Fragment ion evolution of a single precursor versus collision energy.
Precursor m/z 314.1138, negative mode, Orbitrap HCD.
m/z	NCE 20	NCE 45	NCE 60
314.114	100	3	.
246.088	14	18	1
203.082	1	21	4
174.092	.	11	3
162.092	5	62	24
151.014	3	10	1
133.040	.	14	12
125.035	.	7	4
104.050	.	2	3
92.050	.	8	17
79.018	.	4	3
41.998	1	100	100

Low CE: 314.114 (C16H16N3O4-) most intense. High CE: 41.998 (CNO-) most intense.
1. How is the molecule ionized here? [M-H]-
2. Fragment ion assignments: 246.088 C12H12N3O3-, 203.082 C11H11N2O2-, 174.092 C11H12NO-, 162.092 C10H12NO-, 133.040 C7H5N2O-, 92.050 C6H6N-, 41.998 CNO-
3. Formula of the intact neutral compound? C16H17N3O4
4. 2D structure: CCCC(=O)Nc1ccc(C(=O)NNC(=O)c2ccco2)cc1
